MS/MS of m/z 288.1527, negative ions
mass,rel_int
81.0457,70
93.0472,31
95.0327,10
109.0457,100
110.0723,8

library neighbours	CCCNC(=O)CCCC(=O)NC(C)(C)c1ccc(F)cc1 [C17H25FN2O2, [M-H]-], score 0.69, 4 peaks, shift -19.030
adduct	[M-H]-
candidate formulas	C13H21F2N3O2 (-0.7 ppm), C14H25FNO2P (-2.5 ppm), C16H20FN3O (+3.2 ppm), C19H19N3 (+7.2 ppm); 13 CHNOPSFCl formulas within 10 ppm
formula	C16H20FN3O
smiles	c1ccc(F)cc1CC(C)CC(=O)NCc1nc(C)c[nH]1
instrument	Bruker timsTOF Pro 2
collision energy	60 eV
ccs	172.4
